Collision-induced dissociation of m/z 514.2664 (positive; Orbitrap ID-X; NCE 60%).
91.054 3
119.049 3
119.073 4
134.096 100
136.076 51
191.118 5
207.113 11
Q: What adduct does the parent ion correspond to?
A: [M+H]+
Q: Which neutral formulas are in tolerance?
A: C26H35N5O6 (+0.8 ppm), C20H44N5O4PS2 (+3.7 ppm), C17H37F5N7O3P (-4.8 ppm); 95 CHNOPSFCl formulas within 5 ppm
Q: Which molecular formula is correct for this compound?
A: C26H35N5O6
Q: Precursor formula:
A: C26H36N5O6+
Q: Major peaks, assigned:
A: 207.113 C11H15N2O2+; 136.076 C8H10NO+; 134.096 C9H12N+
Q: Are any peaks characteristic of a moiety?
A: 136.076 = tyrosine immonium, 91.054 = benzyl/tropylium
Q: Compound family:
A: Amino acids, peptides, and analogues
Q: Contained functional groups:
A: amide; phenol; alcohol; primary amine; benzene ring
Q: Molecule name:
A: DAMGO
Q: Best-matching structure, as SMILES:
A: OCCNC(=O)C(Cc1ccccc1)N(C)C(=O)CNC(=O)C(C)NC(=O)C(N)Cc1ccc(O)cc1
